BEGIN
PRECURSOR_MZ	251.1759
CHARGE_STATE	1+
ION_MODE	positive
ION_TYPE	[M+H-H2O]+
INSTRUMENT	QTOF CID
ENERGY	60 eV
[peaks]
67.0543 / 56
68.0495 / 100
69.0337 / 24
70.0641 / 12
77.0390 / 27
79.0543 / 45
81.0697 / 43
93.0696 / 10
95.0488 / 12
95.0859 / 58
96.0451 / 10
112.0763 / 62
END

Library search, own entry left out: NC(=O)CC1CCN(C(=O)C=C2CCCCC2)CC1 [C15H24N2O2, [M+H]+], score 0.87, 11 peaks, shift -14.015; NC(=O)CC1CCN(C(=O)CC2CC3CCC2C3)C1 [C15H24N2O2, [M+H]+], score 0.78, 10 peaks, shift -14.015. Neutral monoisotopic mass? 268.1787. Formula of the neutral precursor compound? C14H24N2O3. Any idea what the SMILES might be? NC(=O)CC1CCN(C(=O)CC2(O)CCCCC2)C1.
